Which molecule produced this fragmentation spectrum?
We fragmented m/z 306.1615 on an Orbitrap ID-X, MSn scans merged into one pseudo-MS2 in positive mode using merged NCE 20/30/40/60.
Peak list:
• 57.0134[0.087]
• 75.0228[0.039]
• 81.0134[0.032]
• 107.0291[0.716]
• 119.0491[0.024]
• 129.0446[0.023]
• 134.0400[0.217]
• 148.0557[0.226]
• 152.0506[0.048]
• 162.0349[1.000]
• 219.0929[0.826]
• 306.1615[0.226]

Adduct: [M+H]+
Precursor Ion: C16H21FN3O2+
Neutral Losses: C4H9NO (morpholine) to 219.0929
Formula: C16H20FN3O2
Rdbe: 8
Groups: amide; tertiary amine; benzene ring; indole; morpholine; aryl fluoride
Smiles: O=C(NCCCN1CCOCC1)c1cc2cc(F)ccc2[nH]1
